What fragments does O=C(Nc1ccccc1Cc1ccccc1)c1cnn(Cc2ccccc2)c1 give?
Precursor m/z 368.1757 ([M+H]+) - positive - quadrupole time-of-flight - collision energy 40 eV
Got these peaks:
less abundant, 5-30%: [185.0714 [C11H9N2O+],132.0448 [C8H6NO+]]
abundant, above 30% of base peak: [91.0546 [C7H7+]]
Collision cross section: 187.9
